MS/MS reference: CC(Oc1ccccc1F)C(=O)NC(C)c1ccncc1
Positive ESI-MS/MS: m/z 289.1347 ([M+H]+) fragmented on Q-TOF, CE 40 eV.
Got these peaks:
Strong (>30%) at m/z 107.0732 / 106.0655 / 121.0766.
Medium (5-30%) at m/z 161.0713 / 92.0499 / 133.0764 / 134.0602 / 79.0418 / 80.0499 / 120.0442.
Weak (<5%) at m/z 93.0338 / 65.0391 / 94.0650 / 132.0689.
